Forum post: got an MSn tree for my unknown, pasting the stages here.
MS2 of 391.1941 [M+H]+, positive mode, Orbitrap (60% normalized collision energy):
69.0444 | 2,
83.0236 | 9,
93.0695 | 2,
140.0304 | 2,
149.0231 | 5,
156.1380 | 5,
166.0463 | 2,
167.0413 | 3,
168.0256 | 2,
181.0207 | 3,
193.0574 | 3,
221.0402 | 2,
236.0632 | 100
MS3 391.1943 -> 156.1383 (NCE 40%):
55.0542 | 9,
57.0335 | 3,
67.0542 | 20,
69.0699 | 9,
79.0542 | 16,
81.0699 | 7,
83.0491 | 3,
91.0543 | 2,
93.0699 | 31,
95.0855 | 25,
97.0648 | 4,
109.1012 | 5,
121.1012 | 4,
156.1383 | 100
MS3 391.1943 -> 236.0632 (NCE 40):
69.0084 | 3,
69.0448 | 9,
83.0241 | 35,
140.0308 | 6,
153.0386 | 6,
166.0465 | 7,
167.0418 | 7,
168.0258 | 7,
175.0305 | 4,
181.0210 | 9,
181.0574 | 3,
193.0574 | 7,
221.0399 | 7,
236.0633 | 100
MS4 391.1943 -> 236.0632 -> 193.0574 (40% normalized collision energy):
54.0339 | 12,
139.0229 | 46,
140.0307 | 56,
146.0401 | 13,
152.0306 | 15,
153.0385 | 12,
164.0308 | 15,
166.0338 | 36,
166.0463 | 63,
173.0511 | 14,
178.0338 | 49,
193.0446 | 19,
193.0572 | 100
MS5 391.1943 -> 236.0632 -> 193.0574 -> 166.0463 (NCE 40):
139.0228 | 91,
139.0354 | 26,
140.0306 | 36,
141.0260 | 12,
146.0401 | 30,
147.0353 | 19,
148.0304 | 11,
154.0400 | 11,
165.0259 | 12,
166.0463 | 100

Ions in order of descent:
C20H25F2N4O2+ -(C11H7F2N3O)-> C9H18NO+
C20H25F2N4O2+ -(C9H17NO)-> C11H8F2N3O+ -(CHNO)-> C10H7F2N2+ -(CHN)-> C9H6F2N+
Formula	C20H24F2N4O2
Smiles	Cn1nc(-c2ccc(F)cc2F)cc1NC(=O)N1CCCC2(CCOCC2)C1
